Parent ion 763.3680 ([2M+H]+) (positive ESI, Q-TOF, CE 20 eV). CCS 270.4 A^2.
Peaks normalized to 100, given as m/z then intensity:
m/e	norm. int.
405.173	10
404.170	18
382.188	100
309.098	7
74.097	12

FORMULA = C20H23N5O3
SMILES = CCN(CC)C(=O)c1ccccc1NC(=O)c1cc(Cn2cc(C)cn2)on1
